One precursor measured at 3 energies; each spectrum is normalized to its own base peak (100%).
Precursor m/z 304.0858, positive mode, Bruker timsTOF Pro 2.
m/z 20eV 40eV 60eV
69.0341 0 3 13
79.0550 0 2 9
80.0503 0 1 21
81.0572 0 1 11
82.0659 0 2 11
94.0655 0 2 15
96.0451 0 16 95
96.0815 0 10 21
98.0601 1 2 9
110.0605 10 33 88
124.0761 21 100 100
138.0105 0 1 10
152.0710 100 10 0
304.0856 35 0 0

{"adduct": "[M+H]+", "fragments": "124.0761 C7H10NO+, 110.0605 C6H8NO+, 96.0815 C6H10N+, 96.0451 C5H6NO+, 94.0655 C6H8N+, 82.0659 C5H8N+, 81.0572 C5H7N+, 80.0503 C5H6N+", "formula": "C15H14ClN3O2", "smiles": "Cc1cnc(CCCc2nc(-c3ccccc3Cl)no2)o1"}
